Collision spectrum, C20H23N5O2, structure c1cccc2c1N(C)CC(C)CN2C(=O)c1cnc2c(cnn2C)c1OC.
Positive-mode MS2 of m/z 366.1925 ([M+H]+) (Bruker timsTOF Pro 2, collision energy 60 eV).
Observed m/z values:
292.1198 3 C16H14N5O+
192.0772 5 C9H10N3O2+
190.0620 100 C9H8N3O2+
175.0383 61 C8H5N3O2+
174.0300 11 C8H4N3O2+
164.0818 5 C8H10N3O+
162.0674 5 C8H8N3O+
160.0516 13 C8H6N3O+
149.0586 6
147.0915 4 C9H11N2+
147.0436 15
134.0736 6
133.0766 13 C8H9N2+
132.0562 55 C7H6N3+
122.0719 3 C6H8N3+
120.0325 4
119.0482 4
105.0455 6
93.0453 3
92.0373 3
CCS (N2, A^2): 184.6
